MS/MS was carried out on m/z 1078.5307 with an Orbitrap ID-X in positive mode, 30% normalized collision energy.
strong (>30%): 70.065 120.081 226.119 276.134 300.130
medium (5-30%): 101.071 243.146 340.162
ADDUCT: [M+H]+
NEUTRAL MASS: 1077.5243
FORMULA: C50H71N13O14
PRECURSOR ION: C50H72N13O14+
FRAGMENTS: 276.134 C14H18N3O3+, 120.081 C8H10N+, 70.065 C4H8N+
DIAGNOSTIC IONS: 120.081 = phenylalanine immonium, 70.065 = pyrrolinium (proline/pyrrolidine immonium)
GROUPS: carboxylic acid, amide, primary amine, benzene ring, pyrrolidine
NAME: Nucleoprotein (396-404)
SMILES: CCC(C)C(NC(=O)C(Cc1ccccc1)NC(=O)C(CCC(N)=O)NC(=O)CNC(=O)C(CC(N)=O)NC(=O)C(CCC(N)=O)NC(=O)C1CCCN1C(=O)C(CCC(N)=O)NC(=O)C(N)Cc1ccccc1)C(=O)O
